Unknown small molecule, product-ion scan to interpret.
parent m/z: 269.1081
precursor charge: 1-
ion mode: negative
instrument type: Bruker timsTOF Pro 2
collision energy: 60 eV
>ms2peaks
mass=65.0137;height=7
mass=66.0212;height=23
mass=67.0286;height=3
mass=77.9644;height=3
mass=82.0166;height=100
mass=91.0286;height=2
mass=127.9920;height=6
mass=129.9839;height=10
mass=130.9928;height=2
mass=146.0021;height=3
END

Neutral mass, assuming [M-H]-: 269.1081 + 1.0073 = 270.1154 Da.
The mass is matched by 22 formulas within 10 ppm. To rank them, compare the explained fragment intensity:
C11H18N4O2S +1.2 ppm, 100%
C13H19ClN2O2 +6.9 ppm, 97%
C8H16F2N4O4 +5.2 ppm, 92%
C13H19ClN2O2 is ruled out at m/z 77.9644, a fragment that C11H18N4O2S explains as NO2S-.
We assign C11H18N4O2S, which fits the MS/MS peaks best (+1.2 ppm; RDBE = 5).
Going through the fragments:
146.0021 C3H4N3O2S-, loss of C8H13N
129.9839 C3H2N2O2S-, loss of C8H15N2
127.9920 C3H2N3OS-, loss of C8H15NO
77.9644 NO2S-, loss of C11H17N3
66.0212 C3H2N2-, loss of C8H15N2O2S
65.0137 C3HN2-, loss of C8H16N2O2S
Substructure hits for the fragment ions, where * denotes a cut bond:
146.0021 *N(*)S(=O)(=O)c1ncc[nH]1
129.9839 *S(=O)(=O)c1ncc[nH]1
66.0212 *c1ncc[nH]1
65.0137 *c1ncc[nH]1
Note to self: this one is CC1CN(C2CC2)CCN1S(=O)(=O)c1ncc[nH]1, C11H18N4O2S.
